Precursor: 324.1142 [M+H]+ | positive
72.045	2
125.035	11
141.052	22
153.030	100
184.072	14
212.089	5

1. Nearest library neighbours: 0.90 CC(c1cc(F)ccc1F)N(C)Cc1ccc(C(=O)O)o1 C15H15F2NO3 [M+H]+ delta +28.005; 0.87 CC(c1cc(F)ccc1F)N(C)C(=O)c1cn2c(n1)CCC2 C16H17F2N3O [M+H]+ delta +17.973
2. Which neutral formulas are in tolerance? C15H15F2N3O3 (-3.8 ppm), C13H23ClNO4P (+5.0 ppm), C11H19FN3O5P (+7.1 ppm), C18H17N3OS (-7.1 ppm), C10H21ClF3N3OS (+7.2 ppm); 54 CHNOPSFCl formulas within 10 ppm
3. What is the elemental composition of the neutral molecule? C15H15F2N3O3
4. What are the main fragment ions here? 212.089 C11H12F2NO+; 184.072 C7H10N3O3+; 153.030 C6H5N2O3+; 141.052 C8H7F2+
5. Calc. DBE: 9
6. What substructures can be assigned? amide; benzene ring; aryl fluoride
7. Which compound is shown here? N-[1-(3,4-difluorophenyl)ethyl]-2-(3,6-dioxo-1,2,3,6-tetrahydropyridazin-1-yl)-N-methylacetamide
8. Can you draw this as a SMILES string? c1cc(F)c(F)cc1C(C)N(C)C(=O)Cn1[nH]c(=O)ccc1=O
9. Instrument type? Bruker timsTOF Pro 2
10. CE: 20 eV
11. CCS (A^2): 173.2
